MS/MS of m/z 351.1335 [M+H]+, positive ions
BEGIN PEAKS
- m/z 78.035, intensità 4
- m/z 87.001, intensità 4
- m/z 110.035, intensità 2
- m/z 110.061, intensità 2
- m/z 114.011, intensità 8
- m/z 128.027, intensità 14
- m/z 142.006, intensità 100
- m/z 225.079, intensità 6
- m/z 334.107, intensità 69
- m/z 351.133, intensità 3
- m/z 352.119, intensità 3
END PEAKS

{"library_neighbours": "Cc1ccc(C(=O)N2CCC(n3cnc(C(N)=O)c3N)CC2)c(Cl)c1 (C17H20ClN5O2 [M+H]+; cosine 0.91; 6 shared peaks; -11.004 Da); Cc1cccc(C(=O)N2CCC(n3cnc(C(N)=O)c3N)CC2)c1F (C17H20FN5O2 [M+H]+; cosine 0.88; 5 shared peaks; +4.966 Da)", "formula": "C15H19ClN6O2", "rdbe": "9", "smiles": "O=C(N)c1ncn(C2CCN(C(=O)c3cc(Cl)cn3C)CC2)c1N", "instrument": "Bruker timsTOF Pro 2", "collision_energy": "stepped 20/40/60 eV", "ccs": "191.4"}
